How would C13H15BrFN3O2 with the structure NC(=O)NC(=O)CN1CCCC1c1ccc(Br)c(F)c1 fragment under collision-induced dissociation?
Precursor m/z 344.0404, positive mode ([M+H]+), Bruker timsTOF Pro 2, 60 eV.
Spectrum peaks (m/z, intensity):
68.0499	3	C4H6N+
108.0372	4	C7H5F+
115.0548	8
127.0548	20	C10H7+
128.0619	14
133.0452	42	C9H6F+
145.0454	3	C10H6F+
146.0532	25	C10H7F+
147.0611	100	C10H8F+
148.0686	54	C10H9F+
186.9559	23	C7H5BrF+
CCS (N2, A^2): 167.9
